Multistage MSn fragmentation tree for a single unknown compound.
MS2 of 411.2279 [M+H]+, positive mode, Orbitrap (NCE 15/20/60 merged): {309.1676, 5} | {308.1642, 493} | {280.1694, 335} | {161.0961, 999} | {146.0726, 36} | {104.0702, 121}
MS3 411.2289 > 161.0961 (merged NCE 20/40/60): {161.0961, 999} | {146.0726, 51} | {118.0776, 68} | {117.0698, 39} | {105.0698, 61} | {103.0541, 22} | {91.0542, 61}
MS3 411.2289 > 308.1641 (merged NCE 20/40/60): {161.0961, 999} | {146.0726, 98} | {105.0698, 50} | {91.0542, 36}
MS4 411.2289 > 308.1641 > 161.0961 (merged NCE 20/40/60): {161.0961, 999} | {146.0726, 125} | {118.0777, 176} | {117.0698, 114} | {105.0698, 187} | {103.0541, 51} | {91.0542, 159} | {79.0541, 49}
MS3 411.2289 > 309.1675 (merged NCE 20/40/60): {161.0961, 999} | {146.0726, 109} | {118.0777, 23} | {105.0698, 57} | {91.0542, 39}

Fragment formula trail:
C24H31N2O4+ -(C13H18N2O3)-> C11H13O+
C24H31N2O4+ -(C4H9NO2)-> C20H22NO2+ -(C9H9NO)-> C11H13O+
FORMULA	C24H30N2O4
SMILES	COC(=O)CCNC(=O)C(Cc1ccccc1)NC(=O)c1ccc(C(C)(C)C)cc1
